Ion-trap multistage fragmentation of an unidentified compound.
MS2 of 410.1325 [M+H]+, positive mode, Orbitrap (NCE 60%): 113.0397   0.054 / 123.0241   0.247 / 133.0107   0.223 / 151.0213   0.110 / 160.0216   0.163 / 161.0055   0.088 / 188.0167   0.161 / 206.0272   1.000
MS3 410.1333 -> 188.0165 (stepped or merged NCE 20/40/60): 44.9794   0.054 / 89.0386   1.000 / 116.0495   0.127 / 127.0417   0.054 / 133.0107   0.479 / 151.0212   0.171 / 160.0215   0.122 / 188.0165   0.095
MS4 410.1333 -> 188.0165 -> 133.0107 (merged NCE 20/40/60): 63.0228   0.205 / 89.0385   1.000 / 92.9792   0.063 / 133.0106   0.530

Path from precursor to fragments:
C22H21FN3O2S+ -(C12H15FN2O)-> C10H6NOS+ -(C2HNO)-> C8H5S+
{"formula": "C22H20FN3O2S", "smiles": "c1(-c2scnc2C(=O)N2CCCN(C(=O)c3cccc(F)c3)CC2)ccccc1"}
